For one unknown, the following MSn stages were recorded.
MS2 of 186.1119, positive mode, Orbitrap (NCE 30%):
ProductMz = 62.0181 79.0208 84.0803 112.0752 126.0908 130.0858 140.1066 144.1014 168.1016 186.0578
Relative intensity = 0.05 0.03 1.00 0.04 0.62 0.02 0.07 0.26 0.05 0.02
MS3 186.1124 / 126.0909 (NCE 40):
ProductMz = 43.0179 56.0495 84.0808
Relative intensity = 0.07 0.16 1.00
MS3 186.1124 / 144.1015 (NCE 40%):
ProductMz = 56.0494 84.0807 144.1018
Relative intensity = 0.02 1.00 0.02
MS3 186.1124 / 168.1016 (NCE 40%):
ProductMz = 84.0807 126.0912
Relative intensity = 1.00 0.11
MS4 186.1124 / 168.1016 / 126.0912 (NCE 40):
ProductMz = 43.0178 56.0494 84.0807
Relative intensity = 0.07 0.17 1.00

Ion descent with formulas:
C9H16NO3+, minus C2H4O2 gives C7H12NO+
C9H16NO3+, minus C2H2O gives C7H14NO2+
C9H16NO3+, minus H2O gives C9H14NO2+, minus C2H2O gives C7H12NO+
- PRECURSOR_TYPE: [M+H]+
- Which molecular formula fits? C9H15NO3
- SMILES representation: CC(=O)N1CCCCC1CC(=O)O
- Compound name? 1-Acetyl-2-piperidineacetic Acid
